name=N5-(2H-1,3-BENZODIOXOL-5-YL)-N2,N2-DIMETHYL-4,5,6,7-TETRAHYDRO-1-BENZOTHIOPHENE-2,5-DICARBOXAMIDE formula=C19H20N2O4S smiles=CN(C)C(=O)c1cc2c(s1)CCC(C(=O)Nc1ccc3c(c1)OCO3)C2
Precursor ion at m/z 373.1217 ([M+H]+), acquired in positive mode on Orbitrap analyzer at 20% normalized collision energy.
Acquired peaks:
208.079,999; 373.121,868; 236.074,293; 72.044,220; 328.064,90; 284.074,69; 254.084,32; 138.055,27
